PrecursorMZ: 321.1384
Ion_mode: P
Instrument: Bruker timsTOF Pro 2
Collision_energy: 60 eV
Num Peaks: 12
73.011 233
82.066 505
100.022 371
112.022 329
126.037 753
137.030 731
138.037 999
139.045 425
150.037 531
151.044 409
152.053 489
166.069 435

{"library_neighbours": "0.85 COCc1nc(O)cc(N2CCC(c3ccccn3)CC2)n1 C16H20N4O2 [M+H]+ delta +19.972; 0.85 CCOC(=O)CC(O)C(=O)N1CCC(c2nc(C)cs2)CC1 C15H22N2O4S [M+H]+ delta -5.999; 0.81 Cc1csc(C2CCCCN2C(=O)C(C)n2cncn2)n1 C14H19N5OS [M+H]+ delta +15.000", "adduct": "[M+H]+", "candidate_formulas": "C15H20N4O2S (+1.3 ppm), C7H19ClF2N8O2 (+7.4 ppm), C18H22FO2P (-9.4 ppm), C15H25FO2S2 (+9.8 ppm); 49 CHNOPSFCl formulas within 10 ppm", "formula": "C15H20N4O2S", "fragments": "150.037 C8H8NS+; 138.037 C7H8NS+; 137.030 C7H7NS+; 126.037 C6H8NS+; 82.066 C5H8N+", "groups": "methoxy; piperidine; thiazole; pyrimidine", "smiles": "C1CC(c2ncc(C)s2)CCN1c1cc(O)nc(COC)n1"}
